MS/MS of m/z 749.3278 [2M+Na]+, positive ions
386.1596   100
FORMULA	C20H21N5O2
FRAGMENTS	386.1596 C20H21N5NaO2+
INSTRUMENT	Bruker timsTOF Pro 2
COLLISION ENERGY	stepped 20/40/60 eV
CCS	269.3
